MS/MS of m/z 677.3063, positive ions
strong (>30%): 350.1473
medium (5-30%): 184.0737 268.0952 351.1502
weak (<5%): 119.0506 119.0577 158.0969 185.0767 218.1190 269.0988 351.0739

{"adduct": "[2M+Na]+", "neutral_mass": "327.1583", "formula": "C18H21N3O3", "fragments": "350.1473 C18H21N3NaO3+; 184.0737 C10H11NNaO+", "rdbe": "10", "smiles": "Cc1ccccc1C(=O)N1CCOC(C)C1c1nc(C2CC2)no1", "instrument": "Bruker timsTOF Pro 2", "collision_energy": "60 eV", "ccs": "252.9"}
